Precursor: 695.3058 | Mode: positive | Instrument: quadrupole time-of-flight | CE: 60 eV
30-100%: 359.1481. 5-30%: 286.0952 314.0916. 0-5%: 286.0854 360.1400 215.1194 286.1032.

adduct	[2M+Na]+
formula	C19H20N4O2
fragments	359.1481 C19H20N4NaO2+, 286.0952 C16H13N3NaO+
smiles	C(=O)(C(Cc1ccccc1)NC(=O)c1cccc2cn[nH]c12)N(C)C
